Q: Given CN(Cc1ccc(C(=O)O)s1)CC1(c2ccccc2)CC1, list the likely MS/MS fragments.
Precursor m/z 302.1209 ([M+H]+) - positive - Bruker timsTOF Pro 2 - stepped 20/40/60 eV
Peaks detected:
# m/z;intensidad [%];asignación
91.0548;46;C7H7+
103.0548;47;C8H7+
113.0061;12;C5H5OS+
116.0624;10;C9H8+
129.0702;9;C10H9+
131.0860;100;C10H11+
141.0008;42;C6H5O2S+
302.1212;17;C17H20NO2S+
